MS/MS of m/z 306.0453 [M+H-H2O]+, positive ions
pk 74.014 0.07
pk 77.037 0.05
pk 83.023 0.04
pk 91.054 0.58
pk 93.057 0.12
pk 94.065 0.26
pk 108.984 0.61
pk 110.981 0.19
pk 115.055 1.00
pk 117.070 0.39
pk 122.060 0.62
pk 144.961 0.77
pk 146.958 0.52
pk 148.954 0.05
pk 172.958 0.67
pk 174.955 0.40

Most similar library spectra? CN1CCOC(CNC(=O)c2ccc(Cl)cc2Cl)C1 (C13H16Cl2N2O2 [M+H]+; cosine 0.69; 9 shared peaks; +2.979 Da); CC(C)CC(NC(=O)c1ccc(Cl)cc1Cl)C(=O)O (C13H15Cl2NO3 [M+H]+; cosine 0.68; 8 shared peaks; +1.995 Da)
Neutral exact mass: 323.0480
Candidate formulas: C13H16Cl2FNO3 (-1.7 ppm), C16H15Cl2NO2 (+1.9 ppm), C9H12Cl2FN7O (+6.6 ppm); 86 CHNOPSFCl formulas within 10 ppm
Give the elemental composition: C16H15Cl2NO2
How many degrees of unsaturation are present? 9
Tentative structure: O=C(NCC(O)Cc1ccccc1)c1c(Cl)cccc1Cl
Instrument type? Bruker timsTOF Pro 2
CE: 60 eV
CCS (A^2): 163.5
